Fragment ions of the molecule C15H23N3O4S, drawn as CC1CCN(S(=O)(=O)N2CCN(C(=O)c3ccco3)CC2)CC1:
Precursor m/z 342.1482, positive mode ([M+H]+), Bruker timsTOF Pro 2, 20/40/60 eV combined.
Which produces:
68.050 | 6; 83.061 | 6; 95.013 | 89; 98.097 | 18; 126.092 | 9; 179.082 | 18; 194.118 | 11; 342.149 | 100.
Ion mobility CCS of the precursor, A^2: 176.7
